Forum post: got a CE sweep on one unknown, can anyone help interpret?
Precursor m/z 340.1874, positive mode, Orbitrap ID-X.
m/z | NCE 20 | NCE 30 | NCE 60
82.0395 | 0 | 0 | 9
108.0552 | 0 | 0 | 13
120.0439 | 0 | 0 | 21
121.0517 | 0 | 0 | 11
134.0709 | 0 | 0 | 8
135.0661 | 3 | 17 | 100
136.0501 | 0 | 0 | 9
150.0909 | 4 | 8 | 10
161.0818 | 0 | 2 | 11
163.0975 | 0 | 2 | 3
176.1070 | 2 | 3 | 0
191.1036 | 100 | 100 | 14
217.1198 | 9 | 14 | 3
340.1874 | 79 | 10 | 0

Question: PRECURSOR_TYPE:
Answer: [M+H]+
Question: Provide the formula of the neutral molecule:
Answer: C17H21N7O
Question: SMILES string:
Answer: CCn1nnc2c(N3CCN(c4ccccc4OC)CC3)ncnc21
